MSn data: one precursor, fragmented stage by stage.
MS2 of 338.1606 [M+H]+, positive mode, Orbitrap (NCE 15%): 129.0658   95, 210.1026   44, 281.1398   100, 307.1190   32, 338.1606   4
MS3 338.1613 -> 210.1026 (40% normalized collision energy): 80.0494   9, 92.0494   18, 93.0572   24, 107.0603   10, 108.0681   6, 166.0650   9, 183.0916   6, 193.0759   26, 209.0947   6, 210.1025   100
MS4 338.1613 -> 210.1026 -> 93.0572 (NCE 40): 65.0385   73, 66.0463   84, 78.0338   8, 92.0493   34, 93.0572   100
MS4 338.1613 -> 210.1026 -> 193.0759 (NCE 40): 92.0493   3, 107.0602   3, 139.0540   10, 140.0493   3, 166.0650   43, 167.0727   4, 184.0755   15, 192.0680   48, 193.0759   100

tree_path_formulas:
C18H20N5O2+ -(C5H8N2O2)-> C13H12N3+ -(C7H5N2)-> C6H7N+
C18H20N5O2+ -(C5H8N2O2)-> C13H12N3+ -(H3N)-> C13H9N2+
Formula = C18H19N5O2
Smiles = CNC(=O)NCCC(=O)Nc1ccc(-n2ncc3ccccc32)cc1
Name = N-[4-(1H-indazol-1-yl)phenyl]-3-[(methylcarbamoyl)amino]propanamide
